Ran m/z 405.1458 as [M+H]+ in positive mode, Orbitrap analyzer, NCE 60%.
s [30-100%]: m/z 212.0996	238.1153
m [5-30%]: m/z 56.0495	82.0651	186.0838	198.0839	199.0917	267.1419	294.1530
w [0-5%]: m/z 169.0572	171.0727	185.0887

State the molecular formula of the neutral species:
C16H17F5N6O
In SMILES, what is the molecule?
FC(F)c1cc(N2CCN(Cc3nnc(C(F)(F)F)o3)CC2)nc(C2CC2)n1
